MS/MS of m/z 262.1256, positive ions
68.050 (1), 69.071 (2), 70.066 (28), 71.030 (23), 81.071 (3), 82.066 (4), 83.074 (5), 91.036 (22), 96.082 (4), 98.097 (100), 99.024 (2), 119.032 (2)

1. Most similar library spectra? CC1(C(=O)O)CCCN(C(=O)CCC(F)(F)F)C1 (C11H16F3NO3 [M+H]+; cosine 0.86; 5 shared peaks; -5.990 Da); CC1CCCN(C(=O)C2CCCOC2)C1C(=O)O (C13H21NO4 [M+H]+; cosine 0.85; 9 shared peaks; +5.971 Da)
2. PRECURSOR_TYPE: [M+H]+
3. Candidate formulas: C9H18F3NO4 (-1.8 ppm), C12H17F2NO3 (+2.6 ppm), C6H18F2N5O2P (+6.5 ppm), C10H14F3N5 (-6.9 ppm), C15H16FNO2 (+7.0 ppm); 10 CHNOPSFCl formulas within 10 ppm
4. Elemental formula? C12H17F2NO3
5. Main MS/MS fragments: 98.097 C6H12N+; 96.082 C6H10N+; 91.036 C4H5F2+; 83.074 C5H9N+; 82.066 C5H8N+; 71.030 C4H4F+; 70.066 C4H8N+
6. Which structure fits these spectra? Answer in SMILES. CC1CCCN(C(=O)C2CC(F)(F)C2)C1C(=O)O
7. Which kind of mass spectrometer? Bruker timsTOF Pro 2
8. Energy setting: 60 eV
9. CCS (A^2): 153.1
